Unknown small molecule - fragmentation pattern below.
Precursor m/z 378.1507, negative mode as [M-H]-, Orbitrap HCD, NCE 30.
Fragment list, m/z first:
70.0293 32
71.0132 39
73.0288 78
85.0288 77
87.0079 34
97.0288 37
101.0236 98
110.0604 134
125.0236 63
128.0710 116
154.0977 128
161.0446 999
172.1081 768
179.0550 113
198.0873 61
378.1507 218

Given [M-H]-, one obtains M = 378.1507 + 1.0073 = 379.1580 Da.
Candidates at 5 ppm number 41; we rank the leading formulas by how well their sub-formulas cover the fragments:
C13H20F3N7O3 0.0 ppm, 100%
C14H25N3O9 -2.9 ppm, 100%
C15H26FN3O5S +0.7 ppm, 96%
C10H21F4N7O4 -3.0 ppm, 96%
Rather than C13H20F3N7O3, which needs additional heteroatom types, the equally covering C14H25N3O9 is selected (-2.9 ppm, RDBE 4).
Peak-by-peak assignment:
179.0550 C6H11O6-, loss of C8H13N3O3
172.1081 C7H14N3O2-, loss of C7H10O7
161.0446 C6H9O5-, loss of C8H15N3O4
154.0977 C7H12N3O-, loss of C7H12O8
128.0710 C6H10NO2-, loss of C8H14N2O7
110.0604 C6H8NO-, loss of C8H16N2O8
101.0236 C4H5O3-, loss of C10H19N3O6
85.0288 C4H5O2-, loss of C10H19N3O7
73.0288 C3H5O2-, loss of C11H19N3O7
Hit: Kasuminl, C14H25N3O9, O(C1OC(C)C(N=C(N)C(=O)O)CC1N)C1C(O)C(O)C(O)C(O)C1O
Stereochemistry: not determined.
